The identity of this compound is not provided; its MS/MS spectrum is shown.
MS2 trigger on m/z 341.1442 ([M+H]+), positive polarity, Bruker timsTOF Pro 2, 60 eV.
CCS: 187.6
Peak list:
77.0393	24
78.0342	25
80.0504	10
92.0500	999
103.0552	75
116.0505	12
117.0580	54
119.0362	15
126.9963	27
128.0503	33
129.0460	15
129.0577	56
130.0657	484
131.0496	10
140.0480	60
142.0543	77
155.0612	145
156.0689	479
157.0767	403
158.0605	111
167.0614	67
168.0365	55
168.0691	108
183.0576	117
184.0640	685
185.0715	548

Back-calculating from [M+H]+, 341.1442 - 1.0073 yields a neutral mass of 340.1369 Da.
Candidate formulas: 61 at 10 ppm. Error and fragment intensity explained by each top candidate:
C15H21FN4O2S 0.0 ppm, 100%
C18H20N4OS +3.4 ppm, 100%
C16H22FN2O3P +5.0 ppm, 100%
C20H18F2N2O -5.3 ppm, 99%
C15H18F2N4O3 +6.5 ppm, 100%
The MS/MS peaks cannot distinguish C18H20N4OS from C15H18F2N4O3. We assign C18H20N4OS (+3.4 ppm error, RDBE 11).
Assigned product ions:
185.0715 C11H9N2O+, loss of C7H12N2S
184.0640 C11H8N2O+, loss of C7H13N2S
183.0576 C8H11N2OS+, loss of C10H10N2
157.0767 C10H9N2+, loss of C8H12N2OS
156.0689 C10H8N2+, loss of C8H13N2OS
155.0612 C10H7N2+, loss of C8H14N2OS
92.0500 C6H6N+, loss of C12H15N3OS
Formula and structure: C18H20N4OS; CC(C)(C)c1cnc(NC(=O)c2cccn2Cc2ccncc2)s1
